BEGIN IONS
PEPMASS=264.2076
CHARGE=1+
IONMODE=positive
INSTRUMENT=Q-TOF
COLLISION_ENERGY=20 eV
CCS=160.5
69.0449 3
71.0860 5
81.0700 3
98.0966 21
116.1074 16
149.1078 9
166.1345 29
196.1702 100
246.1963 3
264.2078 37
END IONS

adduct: [M+H]+
formula: C15H25N3O
smiles: n1(C2CCCCC2NC(=O)C(CC)CC)cccn1
